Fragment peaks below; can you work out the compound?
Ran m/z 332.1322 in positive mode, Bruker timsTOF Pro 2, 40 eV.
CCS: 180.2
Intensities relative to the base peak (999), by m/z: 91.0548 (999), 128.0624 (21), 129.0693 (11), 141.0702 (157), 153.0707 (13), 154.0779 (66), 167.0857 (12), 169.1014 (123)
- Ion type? [M+H]+
- Chemical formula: C18H21NO3S
- Identified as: 2-(cyclopropanesulfonyl)-1-{3-phenyl-8-azabicyclo[3.2.1]oct-2-en-8-yl}ethan-1-one
- Inferred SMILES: O=C(CS(=O)(=O)C1CC1)N1C2C=C(c3ccccc3)CC1CC2
